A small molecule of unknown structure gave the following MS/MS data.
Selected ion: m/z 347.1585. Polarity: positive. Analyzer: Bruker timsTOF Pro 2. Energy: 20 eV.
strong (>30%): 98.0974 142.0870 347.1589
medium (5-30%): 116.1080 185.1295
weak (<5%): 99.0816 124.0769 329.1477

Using [M+H]+, the arithmetic 347.1585 - 1.0073 gives 346.1512 Da for M.
The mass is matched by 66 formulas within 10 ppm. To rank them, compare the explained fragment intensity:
C11H19FN8O4 -0.3 ppm, 100%
C16H21F3N2O3 +2.3 ppm, 100%
C14H18N8O3 +3.0 ppm, 100%
C18H22N2O5 -4.8 ppm, 100%
Candidates C16H21F3N2O3 and C14H18N8O3 explain the spectrum equally; C16H21F3N2O3 is correct (+2.3 ppm, RDBE 6).
Interpretation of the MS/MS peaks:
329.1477 C16H20F3N2O2+, loss of water (H2O)
185.1295 C9H17N2O2+, loss of C7H5F3O
142.0870 C7H12NO2+, loss of C9H10F3NO
116.1080 C6H14NO+, loss of C10H8F3NO2
98.0974 C6H12N+, loss of C10H10F3NO3
Bond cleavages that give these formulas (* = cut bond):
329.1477 *C(C)C1CCN(C(=O)NCCOc2ccc(C(F)(F)F)cc2)C1
185.1295 *CCNC(=O)N1CCC(C(C)O)C1
142.0870 *C(=O)N1CCC(C(C)O)C1
116.1080 *N1CCC(C(C)O)C1
Our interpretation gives 3-(1-hydroxyethyl)-N-{2-[4-(trifluoromethyl)phenoxy]ethyl}pyrrolidine-1-carboxamide (C16H21F3N2O3): CC(O)C1CCN(C(=O)NCCOc2ccc(C(F)(F)F)cc2)C1
